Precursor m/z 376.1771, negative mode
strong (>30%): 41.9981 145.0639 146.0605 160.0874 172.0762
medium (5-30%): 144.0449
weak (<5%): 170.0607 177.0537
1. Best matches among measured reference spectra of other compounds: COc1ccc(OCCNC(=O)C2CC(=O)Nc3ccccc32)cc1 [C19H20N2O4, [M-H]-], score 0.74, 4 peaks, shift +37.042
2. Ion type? [M-H]-
3. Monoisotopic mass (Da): 377.1852
4. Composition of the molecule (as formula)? C21H23N5O2
5. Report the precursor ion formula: C21H22N5O2-
6. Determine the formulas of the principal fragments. 172.0762 C11H10NO-, 160.0874 C9H10N3-, 146.0605 C9H8NO-, 145.0639 C8H7N3-, 41.9981 CNO-
7. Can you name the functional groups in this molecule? amide; lactam; benzene ring; pyridine; pyrazole
8. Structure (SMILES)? Cc1nc2c(cc1C(=O)NC(C)c1ccc3c(c1)CCC(=O)N3)c(C)nn2C
9. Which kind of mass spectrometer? Orbitrap ID-X
10. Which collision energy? NCE 60
